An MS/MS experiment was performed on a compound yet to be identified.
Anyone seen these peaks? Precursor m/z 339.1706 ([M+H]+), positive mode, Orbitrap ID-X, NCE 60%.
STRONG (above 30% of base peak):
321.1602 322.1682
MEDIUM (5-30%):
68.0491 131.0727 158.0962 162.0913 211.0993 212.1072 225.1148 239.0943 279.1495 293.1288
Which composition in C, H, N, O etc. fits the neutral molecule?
C20H22N2O3
Canonical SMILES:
C1CC23C=CC[N+]4([O-])CCC5c6ccc(OC)cc6N(C(=O)C2)C34C15
